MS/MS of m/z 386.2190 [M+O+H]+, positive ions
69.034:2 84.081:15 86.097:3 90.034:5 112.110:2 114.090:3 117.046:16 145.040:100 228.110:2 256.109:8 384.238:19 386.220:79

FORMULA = C20H27N5O2
DIAGNOSTIC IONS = 84.081 = tetrahydropyridinium (piperidine type)
SMILES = CN1CCCC1CNC(=O)C1CCCN(C(=O)c2ccc3[nH]ncc3c2)C1
NAME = 1-(1H-indazole-5-carbonyl)-N-[(1-methylpyrrolidin-2-yl)methyl]piperidine-3-carboxamide
INSTRUMENT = Bruker timsTOF Pro 2
COLLISION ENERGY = stepped 20/40/60 eV
CCS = 196.1
